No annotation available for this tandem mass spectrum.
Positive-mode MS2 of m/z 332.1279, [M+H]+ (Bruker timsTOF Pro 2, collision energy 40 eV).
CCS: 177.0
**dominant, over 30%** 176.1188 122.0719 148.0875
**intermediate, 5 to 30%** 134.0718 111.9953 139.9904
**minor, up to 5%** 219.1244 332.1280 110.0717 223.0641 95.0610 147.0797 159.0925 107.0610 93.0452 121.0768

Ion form [M+H]+; neutral M computed as 332.1279 - 1.0073 = 331.1206.
formula_candidates=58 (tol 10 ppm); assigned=C16H18ClN5O; error=+1.9 ppm; rdbe=10
With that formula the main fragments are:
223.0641 C11H12ClN2O+, loss of C5H7N3
219.1244 C11H15N4O+, loss of C5H4ClN
176.1188 C10H14N3+, loss of C6H5ClN2O
148.0875 C8H10N3+, loss of C8H9ClN2O
139.9904 C6H3ClNO+, loss of C10H16N4
134.0718 C7H8N3+, loss of C9H11ClN2O
122.0719 C6H8N3+, loss of C10H11ClN2O
111.9953 C5H3ClN+, loss of C11H16N4O
110.0717 C5H8N3+, loss of C11H11ClN2O
Substructures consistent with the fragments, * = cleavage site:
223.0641 *CCCC(C*)NC(=O)c1ccc(Cl)cn1
219.1244 *C(=O)NC1CCCN(c2ccc(C)nn2)C1
176.1188 *C1CCCN(c2ccc(C)nn2)C1
139.9904 *C(=O)c1ccc(Cl)cn1
Assigned: 5-chloro-N-[1-(6-methylpyridazin-3-yl)piperidin-3-yl]pyridine-2-carboxamide / C16H18ClN5O / Cc1ccc(N2CCCC(NC(=O)c3ccc(Cl)cn3)C2)nn1
